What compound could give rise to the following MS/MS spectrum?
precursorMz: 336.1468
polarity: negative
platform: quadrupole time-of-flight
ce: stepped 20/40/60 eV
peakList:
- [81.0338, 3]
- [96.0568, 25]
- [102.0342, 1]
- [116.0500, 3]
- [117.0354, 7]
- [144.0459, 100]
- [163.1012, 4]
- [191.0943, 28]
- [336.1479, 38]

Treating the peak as [M-H]- leaves a neutral of 336.1468 + 1.0073 = 337.1541 Da.
Even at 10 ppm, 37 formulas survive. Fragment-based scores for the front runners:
C18H19N5O2 +0.6 ppm, 100%
C13H20ClN9 +3.1 ppm, 100%
C17H23NO6 +4.6 ppm, 100%
C18H19N5O2 and C13H20ClN9 explain the fragments about equally well. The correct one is C18H19N5O2 (+0.6 ppm, RDBE 12).
Assign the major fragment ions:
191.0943 C9H11N4O-, loss of C9H7NO
144.0459 C9H6NO-, loss of C9H12N4O
96.0568 C4H6N3-, loss of C14H12N2O2
Likely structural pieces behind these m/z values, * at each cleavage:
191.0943 *C(=O)NC1CCCn2nc(CC)nc21
144.0459 *c1cnc(-c2ccccc2)o1
96.0568 *c1nc(CC)nn1*
Result: N-{2-ethyl-5H,6H,7H,8H-[1,2,4]triazolo[1,5-a]pyridin-8-yl}-2-phenyl-1,3-oxazole-5-carboxamide | C18H19N5O2 | CCc1nc2n(n1)CCCC2NC(=O)c1cnc(-c2ccccc2)o1
